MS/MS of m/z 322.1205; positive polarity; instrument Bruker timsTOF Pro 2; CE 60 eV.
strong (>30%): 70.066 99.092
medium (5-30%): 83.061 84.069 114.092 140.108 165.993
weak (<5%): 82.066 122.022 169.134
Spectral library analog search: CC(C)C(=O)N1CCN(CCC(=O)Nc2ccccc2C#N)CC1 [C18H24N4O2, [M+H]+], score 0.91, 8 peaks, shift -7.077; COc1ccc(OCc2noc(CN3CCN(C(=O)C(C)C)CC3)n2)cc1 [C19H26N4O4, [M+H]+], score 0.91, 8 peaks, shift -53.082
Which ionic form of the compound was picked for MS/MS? [M+H]+
Chemical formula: C13H18F3N3OS
Fragment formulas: 99.092 C5H11N2+; 84.069 C4H8N2+; 70.066 C4H8N+
Annotated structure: CC(C)C(=O)N1CCN(Cc2nc(C(F)(F)F)cs2)CC1
